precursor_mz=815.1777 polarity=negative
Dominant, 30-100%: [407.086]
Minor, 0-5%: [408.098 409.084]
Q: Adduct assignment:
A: [2M-H]-
Q: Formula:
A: C17H20N4O4S2
Q: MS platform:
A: Bruker timsTOF Pro 2
Q: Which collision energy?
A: 20 eV
Q: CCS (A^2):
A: 263.6
